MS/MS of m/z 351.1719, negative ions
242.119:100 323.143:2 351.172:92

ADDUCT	[M-H]-
CANDIDATE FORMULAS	C21H24N2O3 (+1.4 ppm), C20H29ClO3 (-3.8 ppm), C16H33ClN2S2 (+5.1 ppm), C19H21FN6 (-5.7 ppm), C8H24ClF3N10 (-9.7 ppm); 48 CHNOPSFCl formulas within 10 ppm
FORMULA	C21H24N2O3
FRAGMENTS	242.119 C15H16NO2-
SMILES	O=C(NCC1(c2ccccc2)CCC1)C1CC(=O)N(Cc2ccco2)C1
INSTRUMENT	Bruker timsTOF Pro 2
COLLISION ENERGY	20 eV
CCS	191.1
